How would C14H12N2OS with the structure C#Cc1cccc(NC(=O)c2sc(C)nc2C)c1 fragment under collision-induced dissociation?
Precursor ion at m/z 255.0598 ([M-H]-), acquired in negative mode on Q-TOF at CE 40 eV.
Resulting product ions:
medium [5–30 %]: 112.0216 [C5H6NS-]; 142.0300 [C9H4NO-]. tall [> 30 %]: 70.9963.
Collision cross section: 161.6
